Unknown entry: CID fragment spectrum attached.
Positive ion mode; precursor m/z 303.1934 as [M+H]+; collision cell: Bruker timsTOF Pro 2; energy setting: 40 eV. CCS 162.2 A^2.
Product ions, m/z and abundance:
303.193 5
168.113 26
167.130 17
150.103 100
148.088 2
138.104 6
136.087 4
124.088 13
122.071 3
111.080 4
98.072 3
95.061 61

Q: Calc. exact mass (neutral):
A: 302.1855
Q: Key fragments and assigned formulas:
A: 168.113 C8H14N3O+, 167.130 C8H15N4+, 150.103 C8H12N3+, 124.088 C6H10N3+, 95.061 C5H7N2+
Q: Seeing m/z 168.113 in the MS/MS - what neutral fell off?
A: C7H9N3
Q: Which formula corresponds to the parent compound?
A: C15H22N6O
Q: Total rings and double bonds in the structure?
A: 8
Q: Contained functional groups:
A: amide; pyrazole
Q: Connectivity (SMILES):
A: C1Cc2nnc(CC)n2CC1NC(=O)CCc1cnn(C)c1
